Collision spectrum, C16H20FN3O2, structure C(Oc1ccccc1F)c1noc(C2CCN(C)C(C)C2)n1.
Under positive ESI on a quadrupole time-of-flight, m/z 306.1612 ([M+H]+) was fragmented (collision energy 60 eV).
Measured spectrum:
tall (30-100%): 77.039, 95.030 [C6H4F+], 98.097 [C6H12N+] | medium (5-30%): 70.066 [C4H8N+], 74.016, 75.024, 97.045 [C6H6F+], 112.112 [C7H14N+] | short (0-5%): 82.066 [C5H8N+], 84.082 [C5H10N+], 94.066 [C6H8N+], 98.061, 108.081, 110.097 [C7H12N+], 123.036, 125.041 [C7H6FO+]
